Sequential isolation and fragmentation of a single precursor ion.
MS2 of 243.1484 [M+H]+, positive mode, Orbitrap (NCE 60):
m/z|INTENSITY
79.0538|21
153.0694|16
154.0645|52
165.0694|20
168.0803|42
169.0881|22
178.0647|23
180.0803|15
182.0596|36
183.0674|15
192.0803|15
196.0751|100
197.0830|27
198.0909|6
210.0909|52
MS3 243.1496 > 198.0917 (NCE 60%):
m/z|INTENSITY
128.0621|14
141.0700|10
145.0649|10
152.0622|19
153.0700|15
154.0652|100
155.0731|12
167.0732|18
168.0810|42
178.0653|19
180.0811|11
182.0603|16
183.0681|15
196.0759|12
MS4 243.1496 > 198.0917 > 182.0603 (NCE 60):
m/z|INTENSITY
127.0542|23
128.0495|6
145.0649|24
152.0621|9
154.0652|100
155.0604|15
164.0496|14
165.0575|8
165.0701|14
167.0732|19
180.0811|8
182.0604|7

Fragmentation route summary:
C15H19N2O+ -(C2H7N)-> C13H12NO+ -(CH4)-> C12H8NO+
Composition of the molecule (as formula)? C15H18N2O. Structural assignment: c1cc(=O)[nH]c2c1C1(N)CC(C)=CC(C2)C1=CC. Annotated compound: Huperzine A. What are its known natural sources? Huperzia serrata, Phlegmariurus varius, Huperzia selago and 18 more.
